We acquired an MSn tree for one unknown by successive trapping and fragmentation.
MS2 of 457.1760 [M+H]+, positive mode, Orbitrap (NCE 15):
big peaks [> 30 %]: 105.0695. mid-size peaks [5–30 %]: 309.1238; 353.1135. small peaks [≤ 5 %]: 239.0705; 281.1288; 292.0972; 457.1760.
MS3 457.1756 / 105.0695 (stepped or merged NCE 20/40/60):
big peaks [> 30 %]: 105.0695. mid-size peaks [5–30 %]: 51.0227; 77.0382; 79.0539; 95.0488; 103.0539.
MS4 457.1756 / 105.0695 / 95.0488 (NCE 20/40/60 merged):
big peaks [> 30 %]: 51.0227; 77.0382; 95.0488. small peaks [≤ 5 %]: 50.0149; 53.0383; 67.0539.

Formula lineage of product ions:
C27H25N2O5+, minus C19H16N2O5 gives C8H9+
FORMULA	C27H24N2O5
CLASS	Benzene and substituted derivatives / Biphenyls and derivatives
SMILES	c1(-c2ccc(-c3ccc(CC(=O)O)cc3)cc2)onc(C)c1NC(=O)OC(C)c1ccccc1
